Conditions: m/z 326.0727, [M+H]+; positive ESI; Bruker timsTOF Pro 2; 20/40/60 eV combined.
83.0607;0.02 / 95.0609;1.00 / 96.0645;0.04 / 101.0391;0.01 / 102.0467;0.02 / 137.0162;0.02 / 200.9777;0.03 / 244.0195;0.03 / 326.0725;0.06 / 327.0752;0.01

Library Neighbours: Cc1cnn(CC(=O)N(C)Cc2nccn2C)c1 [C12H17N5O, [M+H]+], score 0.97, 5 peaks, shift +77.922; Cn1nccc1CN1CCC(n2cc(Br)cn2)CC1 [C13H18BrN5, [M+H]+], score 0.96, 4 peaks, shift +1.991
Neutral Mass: 325.0652
Formula: C14H16ClN3O2S
Fragments: 244.0195 C10H11ClNO2S+, 200.9777 C8H6ClO2S+, 95.0609 C5H7N2+
Smiles: CN(Cc1ccnn1C)C1CS(=O)(=O)c2ccc(Cl)cc21
